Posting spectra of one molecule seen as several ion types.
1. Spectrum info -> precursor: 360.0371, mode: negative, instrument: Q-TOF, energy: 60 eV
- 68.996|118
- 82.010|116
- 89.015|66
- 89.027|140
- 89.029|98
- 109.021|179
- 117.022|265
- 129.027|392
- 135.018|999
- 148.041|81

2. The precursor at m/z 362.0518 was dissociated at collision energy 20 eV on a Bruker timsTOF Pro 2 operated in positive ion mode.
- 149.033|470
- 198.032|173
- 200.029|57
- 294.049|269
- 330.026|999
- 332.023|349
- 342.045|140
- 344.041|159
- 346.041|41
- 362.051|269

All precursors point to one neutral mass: 361.0444 from 360.0371 as [M-H]-, 361.0445 from 362.0518 as [M+H]+.
{"formula": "C14H11ClF3N3O3", "fragments": "from the [M+H]+ precursor, 342.045 C14H11ClF2N3O3+, 330.026 C13H8ClF3N3O2+, 294.049 C13H7F3N3O2+, 198.032 C9H9ClNO2+, 149.033 C5H4F3N2+", "name": "methyl 4-chloro-3-{2-[3-(trifluoromethyl)-1H-pyrazol-1-yl]acetamido}benzoate", "smiles": "COC(=O)c1ccc(Cl)c(NC(=O)Cn2ccc(C(F)(F)F)n2)c1"}
